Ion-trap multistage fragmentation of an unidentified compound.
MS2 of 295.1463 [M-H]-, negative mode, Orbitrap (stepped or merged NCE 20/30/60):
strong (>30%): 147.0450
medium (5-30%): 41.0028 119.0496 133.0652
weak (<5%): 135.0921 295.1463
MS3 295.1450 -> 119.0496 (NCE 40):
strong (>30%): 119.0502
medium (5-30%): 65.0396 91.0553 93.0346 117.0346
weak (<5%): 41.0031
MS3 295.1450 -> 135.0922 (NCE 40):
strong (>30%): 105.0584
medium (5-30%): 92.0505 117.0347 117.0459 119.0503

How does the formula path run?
C18H19N2O2- -(C10H12N2O)-> C8H7O-
C18H19N2O2- -(C10H8O2)-> C8H11N2-
Formula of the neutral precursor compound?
C18H20N2O2
Molecular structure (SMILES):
CNCc1cccc(NC(=O)C2COc3ccccc3C2)c1
